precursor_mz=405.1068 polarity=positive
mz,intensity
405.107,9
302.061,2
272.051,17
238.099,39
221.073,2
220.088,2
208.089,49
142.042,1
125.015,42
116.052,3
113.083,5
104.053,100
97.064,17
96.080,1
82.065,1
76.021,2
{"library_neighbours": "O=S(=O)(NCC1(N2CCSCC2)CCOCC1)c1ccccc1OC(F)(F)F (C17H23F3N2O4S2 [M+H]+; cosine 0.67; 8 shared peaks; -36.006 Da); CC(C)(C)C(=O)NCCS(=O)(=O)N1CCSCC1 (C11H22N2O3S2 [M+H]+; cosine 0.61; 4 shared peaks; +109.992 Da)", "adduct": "[M+H]+", "candidate_formulas": "C17H25ClN2O3S2 (0.0 ppm), C10H22ClN6O7P (+4.7 ppm), C15H16N8O4S (-4.9 ppm); 107 CHNOPSFCl formulas within 5 ppm", "formula": "C17H25ClN2O3S2", "fragments": "272.051 C12H15ClNO2S+; 125.015 C7H6Cl+; 113.083 C6H11NO+; 104.053 C4H10NS+; 97.064 C6H9O+", "smiles": "O=S(=O)(Cc1ccccc1Cl)NCC1(N2CCSCC2)CCOCC1", "instrument": "Orbitrap ID-X", "collision_energy": "30% (normalized)"}
